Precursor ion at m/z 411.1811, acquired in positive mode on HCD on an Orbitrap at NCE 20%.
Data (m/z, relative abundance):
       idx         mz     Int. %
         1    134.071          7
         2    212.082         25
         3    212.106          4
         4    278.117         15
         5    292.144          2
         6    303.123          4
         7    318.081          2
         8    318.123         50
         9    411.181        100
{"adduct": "[M+H]+", "precursor_ion": "C25H23N4O2+", "formula": "C25H22N4O2", "rdbe": "17", "smiles": "COc1ccccc1C1C(C(=O)Nc2ccccc2)=C(C)Nc2nc3ccccc3n21"}
